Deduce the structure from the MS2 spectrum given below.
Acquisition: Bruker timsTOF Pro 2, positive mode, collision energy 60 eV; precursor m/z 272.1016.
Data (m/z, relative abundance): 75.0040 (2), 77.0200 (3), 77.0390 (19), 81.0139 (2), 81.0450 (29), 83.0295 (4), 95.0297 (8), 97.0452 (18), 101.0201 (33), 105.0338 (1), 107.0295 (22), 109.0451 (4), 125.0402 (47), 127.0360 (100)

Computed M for [M+H]+: 272.1016 - 1.0073 = 271.0943
Even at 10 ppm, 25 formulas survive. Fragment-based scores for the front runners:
C12H12F3N3O +4.0 ppm, 100%
C15H11F2N3 +8.2 ppm, 100%
C11H14FN3O4 -9.3 ppm, 99%
Both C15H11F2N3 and C12H12F3N3O rationalize the MS/MS pattern to the same extent, and the correct formula is C12H12F3N3O (+4.0 ppm, RDBE 7).
My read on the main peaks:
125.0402 C7H6FO+, loss of C5H7F2N3
107.0295 C7H4F+, loss of C5H9F2N3O
97.0452 C6H6F+, loss of C6H7F2N3O
95.0297 C6H4F+, loss of C6H9F2N3O
83.0295 C5H4F+, loss of C7H9F2N3O
81.0450 C4H5N2+, loss of C8H8F3NO
77.0390 C6H5+, loss of C6H8F3N3O; phenyl
Assigned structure Fc1cccc(OC(F)F)c1CNCc1cc[nH]n1; molecular formula C12H12F3N3O.
